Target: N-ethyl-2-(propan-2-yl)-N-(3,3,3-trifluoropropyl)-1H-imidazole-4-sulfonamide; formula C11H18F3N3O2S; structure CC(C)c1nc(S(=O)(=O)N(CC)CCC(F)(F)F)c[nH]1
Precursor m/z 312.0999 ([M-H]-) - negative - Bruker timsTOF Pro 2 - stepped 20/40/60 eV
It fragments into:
intense, over 30%: 216.0816,312.1007,109.0779
moderate, 5 to 30%: 108.0699,124.0648,292.0946,109.0413,172.0318,65.0153
faint, up to 5%: 188.1195
Ion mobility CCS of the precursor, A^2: 163.0
